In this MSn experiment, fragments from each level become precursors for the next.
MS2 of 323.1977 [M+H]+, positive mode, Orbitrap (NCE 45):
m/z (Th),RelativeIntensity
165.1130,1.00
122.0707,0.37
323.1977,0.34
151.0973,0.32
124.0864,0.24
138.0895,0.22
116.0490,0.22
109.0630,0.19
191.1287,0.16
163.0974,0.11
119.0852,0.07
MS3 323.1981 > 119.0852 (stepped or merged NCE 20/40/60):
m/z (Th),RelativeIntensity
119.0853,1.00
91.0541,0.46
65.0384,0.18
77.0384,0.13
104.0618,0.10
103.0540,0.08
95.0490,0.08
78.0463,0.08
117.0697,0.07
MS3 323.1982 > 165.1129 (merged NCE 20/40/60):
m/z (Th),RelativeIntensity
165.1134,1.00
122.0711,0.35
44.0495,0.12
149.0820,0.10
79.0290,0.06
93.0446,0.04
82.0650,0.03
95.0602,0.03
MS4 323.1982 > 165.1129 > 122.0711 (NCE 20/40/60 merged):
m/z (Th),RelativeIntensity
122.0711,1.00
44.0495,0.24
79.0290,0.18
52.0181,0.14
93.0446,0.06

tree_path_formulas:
C18H23N6+ -(C10H10N2)-> C8H13N4+ -(C2H5N)-> C6H8N3+
Formula: C18H22N6. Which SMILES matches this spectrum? CN(C)c1ccc(N2CCN(Cc3ccc(C#N)cc3)CC2)nn1.
